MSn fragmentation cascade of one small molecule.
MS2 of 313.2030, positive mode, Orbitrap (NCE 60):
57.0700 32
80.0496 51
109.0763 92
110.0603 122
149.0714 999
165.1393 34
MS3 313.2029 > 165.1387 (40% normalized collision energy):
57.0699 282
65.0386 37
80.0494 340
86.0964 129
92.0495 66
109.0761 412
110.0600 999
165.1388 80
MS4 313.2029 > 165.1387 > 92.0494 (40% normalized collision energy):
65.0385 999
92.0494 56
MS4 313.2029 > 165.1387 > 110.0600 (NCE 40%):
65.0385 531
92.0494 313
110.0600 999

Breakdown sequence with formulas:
C18H25N4O+ -(C8H8N2O)-> C10H17N2+ -(C4H11N)-> C6H6N+
1. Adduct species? [M+H]+
2. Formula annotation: C18H24N4O
3. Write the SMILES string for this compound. Cc1cc(NC(=O)N(Cc2ccccn2)CC(C)C)cc(C)n1
